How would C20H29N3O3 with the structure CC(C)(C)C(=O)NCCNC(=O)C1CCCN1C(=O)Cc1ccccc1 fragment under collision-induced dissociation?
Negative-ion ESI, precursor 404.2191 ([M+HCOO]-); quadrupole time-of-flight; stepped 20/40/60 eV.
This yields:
100.077 6 C5H10NO-
113.072 11 C5H9N2O-
143.119 9 C7H15N2O-
240.172 100 C12H22N3O2-
358.213 80 C20H28N3O3-
Collision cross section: 199.9
